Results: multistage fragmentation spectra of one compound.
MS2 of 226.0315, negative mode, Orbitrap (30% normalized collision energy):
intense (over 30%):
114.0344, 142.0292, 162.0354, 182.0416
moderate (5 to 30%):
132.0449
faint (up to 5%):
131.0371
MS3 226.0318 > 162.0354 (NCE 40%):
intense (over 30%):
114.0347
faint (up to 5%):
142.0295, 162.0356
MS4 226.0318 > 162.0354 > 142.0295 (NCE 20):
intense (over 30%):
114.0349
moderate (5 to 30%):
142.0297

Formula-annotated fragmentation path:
C10H6F2NO3- -(CHFO2)-> C9H5FNO- -(FH)-> C9H4NO-
1. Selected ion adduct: [M-H]-
2. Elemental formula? C10H7F2NO3
3. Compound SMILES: O=C(O)c1cc2c(OC(F)F)cccc2[nH]1
